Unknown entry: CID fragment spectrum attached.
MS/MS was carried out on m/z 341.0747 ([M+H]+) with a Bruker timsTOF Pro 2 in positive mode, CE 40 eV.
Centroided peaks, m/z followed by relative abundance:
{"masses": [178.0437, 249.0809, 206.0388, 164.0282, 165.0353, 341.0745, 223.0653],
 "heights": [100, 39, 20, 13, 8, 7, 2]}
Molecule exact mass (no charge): 340.0664. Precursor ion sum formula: C13H17N4O3S2+. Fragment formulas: 249.0809 C11H13N4OS+, 206.0388 C9H8N3OS+, 178.0437 C8H8N3S+. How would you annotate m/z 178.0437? C8H8N3S+. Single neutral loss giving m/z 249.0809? C2H4O2S. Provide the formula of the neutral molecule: C13H16N4O3S2. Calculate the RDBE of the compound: 8. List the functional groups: amide, aniline nitrogen, thiophene, pyrimidine. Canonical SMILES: C1(NC(=O)CN(C)c2ncnc3ccsc23)CCS(=O)(=O)C1.
